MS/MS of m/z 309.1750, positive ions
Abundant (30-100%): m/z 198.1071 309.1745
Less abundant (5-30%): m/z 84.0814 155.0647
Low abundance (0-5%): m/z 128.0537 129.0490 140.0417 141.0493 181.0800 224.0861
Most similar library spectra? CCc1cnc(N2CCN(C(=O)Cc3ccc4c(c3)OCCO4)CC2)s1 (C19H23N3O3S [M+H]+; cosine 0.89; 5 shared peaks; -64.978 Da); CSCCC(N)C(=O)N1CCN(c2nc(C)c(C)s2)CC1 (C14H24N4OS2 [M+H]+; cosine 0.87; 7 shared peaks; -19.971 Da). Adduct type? [M+H]+. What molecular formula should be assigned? C15H24N4OS. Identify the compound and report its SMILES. CCc1cnc(N2CCN(C(=O)C(N)C3CCC3)CC2)s1. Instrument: Bruker timsTOF Pro 2. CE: stepped 20/40/60 eV. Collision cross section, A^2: 174.0.
